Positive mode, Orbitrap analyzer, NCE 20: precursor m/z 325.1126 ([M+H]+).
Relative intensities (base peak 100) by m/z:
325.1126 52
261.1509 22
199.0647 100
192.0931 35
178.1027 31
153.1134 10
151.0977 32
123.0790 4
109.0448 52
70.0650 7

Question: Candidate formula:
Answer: C14H17FN4O2S
Question: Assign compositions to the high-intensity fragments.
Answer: 199.0647 C7H11N4OS+, 151.0977 C7H11N4+, 109.0448 C7H6F+
Question: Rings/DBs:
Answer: 8
Question: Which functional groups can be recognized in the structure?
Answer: sulfonamide; benzene ring; pyrrolidine; aryl fluoride
Question: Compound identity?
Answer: 3-{1-[(3-FLUOROPHENYL)METHANESULFONYL]PYRROLIDIN-2-YL}-5-METHYL-4H-1,2,4-TRIAZOLE
Question: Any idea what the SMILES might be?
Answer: Cc1nc(C2CCCN2S(=O)(=O)Cc2cccc(F)c2)n[nH]1
